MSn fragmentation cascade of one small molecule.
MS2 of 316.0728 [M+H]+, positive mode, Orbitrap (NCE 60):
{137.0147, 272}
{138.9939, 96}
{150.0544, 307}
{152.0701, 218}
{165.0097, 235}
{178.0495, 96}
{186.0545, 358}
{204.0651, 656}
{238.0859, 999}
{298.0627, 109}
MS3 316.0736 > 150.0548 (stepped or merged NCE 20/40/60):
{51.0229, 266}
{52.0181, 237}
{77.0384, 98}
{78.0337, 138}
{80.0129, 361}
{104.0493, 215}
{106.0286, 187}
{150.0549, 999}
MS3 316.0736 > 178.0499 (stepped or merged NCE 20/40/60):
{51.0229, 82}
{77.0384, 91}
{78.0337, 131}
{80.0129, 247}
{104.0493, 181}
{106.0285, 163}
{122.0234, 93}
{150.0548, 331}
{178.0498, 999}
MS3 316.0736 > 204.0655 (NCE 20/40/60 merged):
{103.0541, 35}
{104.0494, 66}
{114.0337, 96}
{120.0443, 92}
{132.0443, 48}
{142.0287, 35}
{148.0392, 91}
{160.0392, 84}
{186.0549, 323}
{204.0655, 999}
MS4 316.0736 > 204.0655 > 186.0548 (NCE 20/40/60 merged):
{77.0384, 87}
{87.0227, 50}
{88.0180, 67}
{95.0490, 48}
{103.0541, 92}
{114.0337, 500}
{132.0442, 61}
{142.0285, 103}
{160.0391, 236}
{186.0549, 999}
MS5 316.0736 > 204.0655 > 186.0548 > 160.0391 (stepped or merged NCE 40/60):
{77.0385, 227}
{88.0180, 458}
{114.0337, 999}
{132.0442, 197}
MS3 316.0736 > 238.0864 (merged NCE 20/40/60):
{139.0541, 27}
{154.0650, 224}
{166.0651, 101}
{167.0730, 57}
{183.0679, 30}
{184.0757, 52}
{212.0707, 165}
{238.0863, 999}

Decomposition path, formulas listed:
C17H15ClNO3+ -(C9H7ClO)-> C8H8NO2+
C17H15ClNO3+ -(C8H7Cl)-> C9H8NO3+
C17H15ClNO3+ -(C6H5Cl)-> C11H10NO3+ -(H2O)-> C11H8NO2+ -(C2H2)-> C9H6NO2+
C17H15ClNO3+ -(C2H3ClO)-> C15H12NO2+
Empirical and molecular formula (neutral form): C17H14ClNO3
Output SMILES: O=C1CC(c2ccccc2Cl)c2cc3c(cc2N1)OCCO3
Chemical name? 9-(2-chlorophenyl)-2,3,8,9-tetrahydro[1,4]dioxino[2,3-g]quinolin-7(6H)-one
